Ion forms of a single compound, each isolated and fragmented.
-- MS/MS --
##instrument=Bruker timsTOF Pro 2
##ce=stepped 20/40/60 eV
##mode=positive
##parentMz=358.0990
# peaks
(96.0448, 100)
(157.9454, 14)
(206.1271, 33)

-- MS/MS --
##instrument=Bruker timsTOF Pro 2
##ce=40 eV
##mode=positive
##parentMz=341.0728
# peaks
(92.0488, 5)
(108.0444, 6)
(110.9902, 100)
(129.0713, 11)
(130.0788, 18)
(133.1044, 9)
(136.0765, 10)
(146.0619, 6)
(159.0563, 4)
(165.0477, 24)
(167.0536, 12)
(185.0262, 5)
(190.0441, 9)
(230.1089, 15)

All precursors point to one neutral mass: 340.0652 from 358.0990 as [M+NH4]+, 340.0655 from 341.0728 as [M+H]+.
Top-ranked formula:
C15H17ClN2O3S
What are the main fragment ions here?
from the [M+NH4]+ precursor, 96.0448 C5H6NO+
Give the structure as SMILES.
Cc1conc1CS(=O)(=O)N1CCCC1c1ccc(Cl)cc1
Which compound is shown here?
3-({[2-(4-chlorophenyl)pyrrolidin-1-yl]sulfonyl}methyl)-4-methyl-1,2-oxazole
